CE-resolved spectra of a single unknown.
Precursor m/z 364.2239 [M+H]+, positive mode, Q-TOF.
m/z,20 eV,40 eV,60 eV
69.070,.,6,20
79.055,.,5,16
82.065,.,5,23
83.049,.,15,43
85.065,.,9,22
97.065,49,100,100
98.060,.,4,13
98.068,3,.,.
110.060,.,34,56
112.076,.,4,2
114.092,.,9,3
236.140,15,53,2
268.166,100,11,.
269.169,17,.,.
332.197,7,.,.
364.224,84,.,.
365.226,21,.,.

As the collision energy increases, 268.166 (C13H22N3O3+) gives way to 97.065 (C6H9O+) as the dominant ion.
- Note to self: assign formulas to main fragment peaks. 268.166 C13H22N3O3+, 236.140 C12H18N3O2+, 110.060 C6H8NO+, 98.060 C5H8NO+, 97.065 C6H9O+, 85.065 C5H9O+, 83.049 C5H7O+, 82.065 C5H8N+
- Suggest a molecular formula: C19H29N3O4
- SMILES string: COC1(c2nc(C3CCOCC3)no2)CCN(C(=O)C2CC2(C)C)CC1
- What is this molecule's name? 1-(2,2-dimethylcyclopropanecarbonyl)-4-methoxy-4-[3-(oxan-4-yl)-1,2,4-oxadiazol-5-yl]piperidine
